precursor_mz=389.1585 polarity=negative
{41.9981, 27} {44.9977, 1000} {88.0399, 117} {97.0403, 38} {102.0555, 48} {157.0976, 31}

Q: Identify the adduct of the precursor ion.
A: [M+HCOO]-
Q: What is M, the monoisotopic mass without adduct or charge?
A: 344.1597
Q: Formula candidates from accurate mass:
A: C15H28Cl2F2N2 (+1.6 ppm), C16H20N6O3 (+1.8 ppm), C13H27ClF2N4S (-2.9 ppm), C11H21ClN10O (+4.3 ppm); 29 CHNOPSFCl formulas within 5 ppm
Q: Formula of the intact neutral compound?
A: C16H20N6O3
Q: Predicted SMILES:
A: COCC(=O)N1CCN(C(=O)Cn2nnnc2-c2ccccc2)CC1
Q: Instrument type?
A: Orbitrap ID-X
Q: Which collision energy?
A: NCE 60
